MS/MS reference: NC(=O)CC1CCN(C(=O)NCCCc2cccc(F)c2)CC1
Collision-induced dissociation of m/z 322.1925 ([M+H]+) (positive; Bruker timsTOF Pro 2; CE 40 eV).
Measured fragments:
79.0541: I = 0.07; 80.0496: I = 0.02; 81.0700: I = 0.21
82.0651: I = 0.91; 83.0492: I = 0.15; 83.0857: I = 0.07
84.0809: I = 0.19; 95.0490: I = 0.04; 105.0338: I = 0.03
109.0452: I = 0.05; 109.0651: I = 0.21; 123.0446: I = 0.03
124.0762: I = 0.14; 126.0919: I = 1.00; 143.1184: I = 0.10
152.0712: I = 0.25; 169.0973: I = 0.13
